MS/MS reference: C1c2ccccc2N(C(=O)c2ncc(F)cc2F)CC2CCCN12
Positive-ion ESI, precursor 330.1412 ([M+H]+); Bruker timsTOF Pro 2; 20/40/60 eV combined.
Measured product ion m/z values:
strong (>30%): 330.142 [C18H18F2N3O+]
medium (5-30%): 114.015 [C5H2F2N+] 118.065 [C8H8N+] 128.031 142.010 [C6H2F2NO+] 144.081 [C10H10N+] 157.089 [C11H11N+] 172.112 [C12H14N+] 188.131 [C12H16N2+] 215.118 [C13H15N2O+] 247.068 [C13H9F2N2O+] 312.131 [C18H16F2N3+]
